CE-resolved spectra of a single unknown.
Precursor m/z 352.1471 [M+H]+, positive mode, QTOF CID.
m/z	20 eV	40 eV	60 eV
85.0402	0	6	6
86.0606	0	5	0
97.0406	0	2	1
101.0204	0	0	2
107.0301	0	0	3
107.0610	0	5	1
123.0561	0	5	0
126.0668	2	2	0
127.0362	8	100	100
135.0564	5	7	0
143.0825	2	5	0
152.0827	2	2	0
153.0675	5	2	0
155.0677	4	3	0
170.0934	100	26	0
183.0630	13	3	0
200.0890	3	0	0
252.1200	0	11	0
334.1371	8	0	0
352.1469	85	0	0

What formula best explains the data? C17H19F2N3O3
Identify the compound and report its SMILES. O=C(CCCc1cc(F)ccc1F)NC1COCC1Oc1cn[nH]c1
